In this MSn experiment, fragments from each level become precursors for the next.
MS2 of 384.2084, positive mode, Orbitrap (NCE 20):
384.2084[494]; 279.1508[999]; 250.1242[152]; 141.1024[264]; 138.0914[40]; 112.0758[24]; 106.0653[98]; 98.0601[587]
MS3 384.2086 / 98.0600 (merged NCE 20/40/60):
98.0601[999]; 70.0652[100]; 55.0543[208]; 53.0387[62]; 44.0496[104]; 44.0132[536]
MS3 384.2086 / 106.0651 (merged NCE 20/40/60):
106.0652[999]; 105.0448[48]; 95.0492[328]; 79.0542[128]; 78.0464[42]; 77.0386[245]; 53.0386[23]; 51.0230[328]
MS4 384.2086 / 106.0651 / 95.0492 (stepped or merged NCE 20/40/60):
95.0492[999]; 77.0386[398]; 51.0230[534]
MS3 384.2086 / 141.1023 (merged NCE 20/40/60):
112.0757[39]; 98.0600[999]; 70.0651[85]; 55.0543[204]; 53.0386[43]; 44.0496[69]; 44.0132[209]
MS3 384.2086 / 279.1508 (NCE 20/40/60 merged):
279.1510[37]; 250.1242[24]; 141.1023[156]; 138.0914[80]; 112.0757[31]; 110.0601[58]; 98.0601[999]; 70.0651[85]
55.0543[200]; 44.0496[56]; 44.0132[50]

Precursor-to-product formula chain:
C22H27FN3O2+, minus C17H19FN2O gives C5H8NO+
C22H27FN3O2+, minus C15H19FN2O2 gives C7H8N+
C22H27FN3O2+, minus C15H14FNO gives C7H13N2O+
C22H27FN3O2+, minus C7H7N gives C15H20FN2O2+
{"adduct": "[M+H]+", "formula": "C22H26FN3O2", "np_class": "Alkaloids > Tryptophan alkaloids", "name": "Spiramide", "smiles": "O(CCCN1CCC2(CC1)C(=O)NCN2c1ccccc1)c1ccc(F)cc1", "main_family": "Rosaceae"}
